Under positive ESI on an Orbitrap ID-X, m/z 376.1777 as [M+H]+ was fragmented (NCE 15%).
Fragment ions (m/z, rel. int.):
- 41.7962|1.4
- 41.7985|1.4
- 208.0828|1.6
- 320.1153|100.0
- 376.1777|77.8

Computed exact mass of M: 375.1707
Possible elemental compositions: C18H22FN5O3 (-0.7 ppm), C10H26FN7O5S (+1.1 ppm), C13H26ClN9S (-4.3 ppm), C11H27F2N7OS2 (+4.7 ppm); 37 CHNOPSFCl formulas within 5 ppm
What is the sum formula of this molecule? C18H22FN5O3
What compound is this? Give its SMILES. CC(C)(C)n1ncc2c(=O)[nH]c(NCC(O)COc3ccc(F)cc3)nc21
